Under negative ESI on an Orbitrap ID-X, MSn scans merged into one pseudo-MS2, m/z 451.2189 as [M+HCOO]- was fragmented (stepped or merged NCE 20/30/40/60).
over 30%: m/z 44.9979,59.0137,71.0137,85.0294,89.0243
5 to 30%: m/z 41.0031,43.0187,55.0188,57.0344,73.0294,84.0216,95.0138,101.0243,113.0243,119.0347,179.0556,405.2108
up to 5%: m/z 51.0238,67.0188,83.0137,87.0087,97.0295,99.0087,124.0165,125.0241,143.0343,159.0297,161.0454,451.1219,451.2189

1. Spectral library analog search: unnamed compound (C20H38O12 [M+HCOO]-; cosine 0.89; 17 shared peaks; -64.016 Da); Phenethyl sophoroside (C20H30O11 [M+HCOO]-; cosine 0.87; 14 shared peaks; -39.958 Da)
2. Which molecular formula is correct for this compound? C19H34O9
3. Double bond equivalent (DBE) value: 3
4. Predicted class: Terpene glycosides
5. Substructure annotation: alcohol, glycoside
6. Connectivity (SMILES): CC(O)C=CC1(O)C(C)C(OC2OC(CO)C(O)C(O)C2O)C(O)CC1(C)C
7. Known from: Annona muricata
